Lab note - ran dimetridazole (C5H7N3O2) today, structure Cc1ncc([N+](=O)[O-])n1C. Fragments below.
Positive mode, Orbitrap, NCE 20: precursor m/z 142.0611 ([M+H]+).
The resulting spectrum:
strong (>30%): 142.0612 96.0681
medium (5-30%): 56.0494 112.0631
weak (<5%): 95.0603
